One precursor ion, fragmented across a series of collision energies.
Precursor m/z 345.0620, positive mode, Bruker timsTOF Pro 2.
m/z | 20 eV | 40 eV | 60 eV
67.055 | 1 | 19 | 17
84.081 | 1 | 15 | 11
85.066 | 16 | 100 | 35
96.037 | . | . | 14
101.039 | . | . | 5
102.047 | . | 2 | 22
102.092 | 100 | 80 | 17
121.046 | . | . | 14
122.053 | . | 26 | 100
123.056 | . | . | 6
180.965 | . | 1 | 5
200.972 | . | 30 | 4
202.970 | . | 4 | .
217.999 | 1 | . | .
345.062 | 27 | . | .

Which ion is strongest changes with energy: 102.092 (C5H12NO+) at the low end, 122.053 (C8H7F+) at the high end.
Adduct: [M+H]+
Fragments: 200.972 C8H7BrF+; 122.053 C8H7F+; 121.046 C8H6F+; 102.092 C5H12NO+; 96.037 C6H5F+; 85.066 C5H9O+; 84.081 C5H10N+; 67.055 C5H7+
Formula: C14H18BrFN2O2
Smiles: O=C(NCCc1cc(Br)ccc1F)NC1CCCOC1
